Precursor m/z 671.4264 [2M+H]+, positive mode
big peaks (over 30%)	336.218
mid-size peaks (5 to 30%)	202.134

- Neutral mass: 335.2110
- Neutral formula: C20H25N5
- Label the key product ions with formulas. 336.218 C20H26N5+, 202.134 C12H16N3+
- Molecular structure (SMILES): Cc1ccc(C)c(-n2ncc(NC(C)c3cc4n(n3)CCC4)c2C)c1
- Which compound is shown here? 1-(2,5-dimethylphenyl)-5-methyl-N-(1-{4H,5H,6H-pyrrolo[1,2-b]pyrazol-2-yl}ethyl)-1H-pyrazol-4-amine
- Instrument: Bruker timsTOF Pro 2
- Which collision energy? 20 eV
